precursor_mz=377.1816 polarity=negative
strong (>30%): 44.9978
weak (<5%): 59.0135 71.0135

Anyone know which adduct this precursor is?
[M+HCOO]-
Exact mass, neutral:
332.1835
Molecular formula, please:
C16H28O7
Anything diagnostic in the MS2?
59.0135 = acetate or sugar cross-ring ion
What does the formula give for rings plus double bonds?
3
Class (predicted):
Lipids and lipid-like molecules > Prenol lipids > Terpene glycosides
Inferred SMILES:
CC(C)C1(OC2OC(CO)C(O)C(O)C2O)CC=C(CO)CC1
MS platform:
Orbitrap ID-X
Which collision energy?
NCE 60%
